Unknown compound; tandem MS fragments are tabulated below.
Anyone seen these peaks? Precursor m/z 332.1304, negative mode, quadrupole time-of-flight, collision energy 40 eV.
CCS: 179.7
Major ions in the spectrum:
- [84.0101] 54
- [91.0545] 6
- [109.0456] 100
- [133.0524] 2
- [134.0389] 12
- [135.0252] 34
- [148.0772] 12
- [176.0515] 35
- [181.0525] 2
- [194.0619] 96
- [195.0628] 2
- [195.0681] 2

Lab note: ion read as [M+HCOO]-, so M = 332.1304 - 44.9982 = 287.1322 Da.
Of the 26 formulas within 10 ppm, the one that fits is C17H18FNO2 (+0.1 ppm, RDBE 9).
Peak-by-peak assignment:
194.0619 C10H9FNO2-, loss of C8H10O2
176.0515 C10H7FNO-, loss of C8H12O3
148.0772 C9H10NO-, loss of C9H9FO3
135.0252 C8H4FO-, loss of C10H15NO3
109.0456 C7H6F-, loss of C11H13NO4
These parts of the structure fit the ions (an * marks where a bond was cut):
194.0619 *C(O)CNC(=O)Cc1ccc(F)cc1
176.0515 *C(*)CNC(=O)Cc1ccc(F)cc1
148.0772 *NCC(O)Cc1ccccc1
135.0252 *C(=O)Cc1ccc(F)cc1
All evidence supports C17H18FNO2 with the connectivity O=C(Cc1ccc(F)cc1)NCC(O)Cc1ccccc1.
